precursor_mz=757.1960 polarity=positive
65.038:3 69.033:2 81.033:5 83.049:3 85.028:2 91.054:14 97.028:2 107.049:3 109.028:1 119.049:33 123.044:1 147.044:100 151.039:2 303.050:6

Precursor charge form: [M+H]+. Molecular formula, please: C36H36O18. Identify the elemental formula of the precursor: C36H37O18+. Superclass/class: Phenylpropanoids and polyketides / Flavonoids. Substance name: Quercetin 3-O-[2''-O-(6'''-O-p-coumaroyl)-b-D-glucopyranosyl]-a-L-rhamnopyranoside. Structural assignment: CC1OC(Oc2c(-c3ccc(O)c(O)c3)oc3cc(O)cc(O)c3c2=O)C(OC2OC(COC(=O)C=Cc3ccc(O)cc3)C(O)C(O)C2O)C(O)C1O. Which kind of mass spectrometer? Orbitrap ID-X. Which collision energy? 60% (normalized).
